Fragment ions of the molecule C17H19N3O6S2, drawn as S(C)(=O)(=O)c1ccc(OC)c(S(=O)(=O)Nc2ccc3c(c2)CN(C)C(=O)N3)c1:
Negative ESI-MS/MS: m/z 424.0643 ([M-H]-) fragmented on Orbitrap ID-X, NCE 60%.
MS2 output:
strong, 30-100%: 176.0822 / 282.0878 / 330.0548. medium, 5-30%: 41.9981 / 78.9853 / 95.0133 / 119.0609 / 123.0083 / 123.0446 / 155.0166 / 170.0036 / 171.0115 / 175.0744 / 185.9984 / 189.0535 / 265.0849.
